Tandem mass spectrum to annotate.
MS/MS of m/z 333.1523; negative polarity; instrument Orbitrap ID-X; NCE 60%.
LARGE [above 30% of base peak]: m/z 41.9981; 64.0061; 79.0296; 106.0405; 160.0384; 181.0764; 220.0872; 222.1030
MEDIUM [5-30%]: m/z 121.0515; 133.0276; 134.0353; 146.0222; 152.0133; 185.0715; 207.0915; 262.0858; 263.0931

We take [M-H]-, so the intact neutral weighs 333.1523 + 1.0073 = 334.1596 Da.
The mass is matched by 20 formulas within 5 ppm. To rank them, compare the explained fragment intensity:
C17H20F2N4O -2.8 ppm, 87%
C10H17F3N10 +1.8 ppm, 69%
C13H27N4O2PS +1.0 ppm, 67%
C12H23FN6O2S +2.6 ppm, 67%
C20H19FN4 +0.6 ppm, 66%
m/z 41.9981 is explained by C17H20F2N4O as CNO-; no subformula of C10H17F3N10 matches it.
Best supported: C17H20F2N4O, mass error -2.8 ppm, RDBE 9.
Identify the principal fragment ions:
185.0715 C11H9N2O-, loss of C6H10F2N2
160.0384 C7H4N4O-, loss of C10H15F2
106.0405 C5H4N3-, loss of C12H15F2NO
79.0296 C4H3N2-, loss of C13H16F2N2O
41.9981 CNO-, loss of C16H19F2N3; cyanate
Fragment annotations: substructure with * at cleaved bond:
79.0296 *c1cnn(C)c1*
ID: Cn1ncc(NC(=O)N2CC(C)(C)C2c2ccccc2)c1C(F)F  FORMULA: C17H20F2N4O
